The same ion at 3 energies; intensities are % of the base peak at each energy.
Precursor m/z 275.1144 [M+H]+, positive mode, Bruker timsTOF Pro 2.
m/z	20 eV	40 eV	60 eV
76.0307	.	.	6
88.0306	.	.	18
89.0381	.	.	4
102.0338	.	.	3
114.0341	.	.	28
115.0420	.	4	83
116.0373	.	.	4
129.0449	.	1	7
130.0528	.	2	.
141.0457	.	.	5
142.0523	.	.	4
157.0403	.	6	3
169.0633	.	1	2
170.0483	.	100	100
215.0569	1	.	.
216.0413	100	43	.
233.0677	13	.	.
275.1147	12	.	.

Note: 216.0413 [C10H6N3O3+] is the top peak at low CE, replaced by 170.0483 [C10H6N2O+] once the energy is high.
Annotate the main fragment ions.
233.0677 C10H9N4O3+, 216.0413 C10H6N3O3+, 170.0483 C10H6N2O+
So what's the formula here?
C13H14N4O3
Translate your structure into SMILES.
CC(C)NC(=O)c1ccn(-c2ccc([N+](=O)[O-])cc2)n1
